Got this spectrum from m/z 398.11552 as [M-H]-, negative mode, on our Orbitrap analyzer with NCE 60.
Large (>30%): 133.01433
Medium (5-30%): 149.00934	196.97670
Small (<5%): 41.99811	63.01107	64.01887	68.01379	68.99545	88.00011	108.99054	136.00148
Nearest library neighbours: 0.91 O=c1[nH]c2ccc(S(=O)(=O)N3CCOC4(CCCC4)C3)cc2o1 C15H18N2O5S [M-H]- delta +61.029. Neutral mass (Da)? 399.1228. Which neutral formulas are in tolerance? C18H20F3N3O2S (-0.1 ppm), C14H19FN7O4P (+2.0 ppm), C13H15F6N7O (-3.6 ppm), C20H21ClF3NO2 (+3.8 ppm), C18H23FNO6P (-4.8 ppm); 74 CHNOPSFCl formulas within 5 ppm. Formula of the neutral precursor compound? C18H20F3N3O2S. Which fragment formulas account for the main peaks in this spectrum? 196.97670 C5H2F3NO2S-; 64.01887 C4H2N-. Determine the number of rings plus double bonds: 9. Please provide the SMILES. Cc1ccc2c(c1)C1CN(C)CCC1N2S(=O)(=O)c1c[nH]c(C(F)(F)F)c1.
